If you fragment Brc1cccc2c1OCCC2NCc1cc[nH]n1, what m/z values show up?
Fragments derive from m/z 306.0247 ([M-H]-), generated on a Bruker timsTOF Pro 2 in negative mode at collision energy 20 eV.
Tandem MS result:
# STRONG
225.9873 [C9H9BrNO-]
# MEDIUM
306.0247 [C13H13BrN3O-],94.0416 [C4H4N3-],96.0572 [C4H6N3-]
# WEAK
78.9202 [Br-],170.9458 [C6H4BrO-]
Ion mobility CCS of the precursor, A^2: 164.0
